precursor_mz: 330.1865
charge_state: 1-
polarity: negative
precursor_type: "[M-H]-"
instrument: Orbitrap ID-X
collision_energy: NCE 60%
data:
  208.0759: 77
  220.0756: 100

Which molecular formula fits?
C23H25NO
For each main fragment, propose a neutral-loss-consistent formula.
208.0759 C14H10NO-
What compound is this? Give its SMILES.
CC(C)=CCCC1(C)C=Cc2c(c(C)cc3c2[nH]c2ccccc23)O1
Name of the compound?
C23H25NO
